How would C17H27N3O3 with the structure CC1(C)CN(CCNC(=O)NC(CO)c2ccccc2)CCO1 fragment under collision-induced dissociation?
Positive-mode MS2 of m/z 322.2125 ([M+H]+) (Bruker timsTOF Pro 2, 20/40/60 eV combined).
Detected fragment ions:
{"mz_values": [87.0561,103.0548,121.0654,142.1234,159.1500,185.1293,207.1137,322.2136],
 "intensity_values": [64,18,6,12,13,71,39,100]}
